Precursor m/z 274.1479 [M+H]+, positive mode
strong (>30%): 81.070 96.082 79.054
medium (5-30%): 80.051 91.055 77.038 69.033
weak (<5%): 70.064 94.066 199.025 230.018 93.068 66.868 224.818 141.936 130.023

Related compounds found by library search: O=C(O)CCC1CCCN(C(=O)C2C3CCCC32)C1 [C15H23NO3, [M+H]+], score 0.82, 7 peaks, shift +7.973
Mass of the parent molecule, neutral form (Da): 273.1399
Predicted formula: C13H23NO3S
Fragment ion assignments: 96.082 C6H10N+, 91.055 C7H7+, 81.070 C6H9+, 80.051 C5H6N+, 79.054 C6H7+, 77.038 C6H5+, 70.064 C4H8N+, 69.033 C4H5O+
What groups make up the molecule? sulfonamide
Best-matching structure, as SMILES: C1CC(S(=O)(=O)NC2CC2C2CCCCC2)CO1
Instrument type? Bruker timsTOF Pro 2
Energy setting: 60 eV
CCS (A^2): 163.7
